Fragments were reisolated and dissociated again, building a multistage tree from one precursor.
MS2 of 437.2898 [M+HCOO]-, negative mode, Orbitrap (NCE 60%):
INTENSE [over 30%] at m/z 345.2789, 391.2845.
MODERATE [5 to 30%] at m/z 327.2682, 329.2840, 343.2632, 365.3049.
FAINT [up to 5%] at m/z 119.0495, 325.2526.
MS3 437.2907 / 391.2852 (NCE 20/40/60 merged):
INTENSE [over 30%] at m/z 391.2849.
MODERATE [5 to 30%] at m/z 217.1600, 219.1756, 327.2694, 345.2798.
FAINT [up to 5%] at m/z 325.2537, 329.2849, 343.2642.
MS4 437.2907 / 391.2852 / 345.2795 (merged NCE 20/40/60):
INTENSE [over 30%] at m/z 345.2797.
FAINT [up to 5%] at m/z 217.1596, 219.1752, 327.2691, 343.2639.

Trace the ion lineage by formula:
C25H41O6-, minus CH2O2 gives C24H39O4-, minus CH2O2 gives C23H37O2-
1. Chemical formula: C24H40O4
2. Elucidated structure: C(C)(CCC(=O)O)C1CCC2C3C(O)CC4CCCCC4(C)C3CC(O)C12C
3. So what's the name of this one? Isodeoxycholic acid
